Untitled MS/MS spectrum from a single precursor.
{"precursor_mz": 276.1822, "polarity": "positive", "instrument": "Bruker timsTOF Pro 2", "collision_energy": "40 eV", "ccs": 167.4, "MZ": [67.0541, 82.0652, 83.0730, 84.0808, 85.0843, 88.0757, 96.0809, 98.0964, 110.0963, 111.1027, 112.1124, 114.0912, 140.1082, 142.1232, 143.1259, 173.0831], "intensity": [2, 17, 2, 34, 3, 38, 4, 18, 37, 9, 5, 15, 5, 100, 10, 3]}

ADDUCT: [M+H]+
NEUTRAL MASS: 275.1746
PRECURSOR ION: C14H22N5O+
FRAGMENTS: 142.1232 C8H16NO+; 110.0963 C7H12N+; 88.0757 C4H10NO+
DIAGNOSTIC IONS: 84.0808 = tetrahydropyridinium (piperidine type)
FORMULA: C14H21N5O
RDBE: 7
GROUPS: methoxy; tertiary amine; aniline nitrogen; nitrile; pyridine; piperidine
SMILES: COCCN1CCC(Nc2ccc(C#N)c(N)n2)CC1
